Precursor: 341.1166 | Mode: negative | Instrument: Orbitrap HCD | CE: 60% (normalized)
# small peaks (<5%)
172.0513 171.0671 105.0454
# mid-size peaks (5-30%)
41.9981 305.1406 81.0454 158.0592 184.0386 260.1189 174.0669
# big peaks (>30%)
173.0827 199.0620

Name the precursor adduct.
[M+Cl]-
Elemental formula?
C18H18N4O
Predicted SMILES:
O=C(Nc1ccc(-n2ccnc2C)nc1)c1cc(C)ccc1C
